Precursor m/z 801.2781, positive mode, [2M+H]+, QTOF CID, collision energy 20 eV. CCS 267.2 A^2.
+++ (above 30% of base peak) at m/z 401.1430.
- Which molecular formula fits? C20H18F2N4O3
